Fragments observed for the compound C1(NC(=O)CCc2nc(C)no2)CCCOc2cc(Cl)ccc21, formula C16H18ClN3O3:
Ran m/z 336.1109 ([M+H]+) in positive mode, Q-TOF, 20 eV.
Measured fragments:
Strong (30-100%):
181.042 [C10H10ClO+]
Medium (5-30%):
139.051 [C6H7N2O2+]; 156.078 [C6H10N3O2+]
Weak (0-5%):
125.016 [C7H6Cl+]; 146.073
CCS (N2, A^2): 183.2
